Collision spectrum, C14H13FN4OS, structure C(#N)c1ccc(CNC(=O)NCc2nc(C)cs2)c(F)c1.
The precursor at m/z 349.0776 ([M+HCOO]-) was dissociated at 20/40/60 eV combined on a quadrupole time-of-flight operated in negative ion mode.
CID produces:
strong (>30%): 98.0065 [C4H4NS-] 141.0455 170.0358 [C9H4N3O-] 171.0434 240.0601 [C13H10N3S-] 283.0655 [C14H11N4OS-]
medium (5-30%): 100.0189 [C7H2N-] 120.0250 [C7H3FN-] 143.0247 145.0399 152.0288 [C6H6N3S-] 206.0725 207.0795 303.0721 [C14H12FN4OS-]
CCS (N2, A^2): 254.3
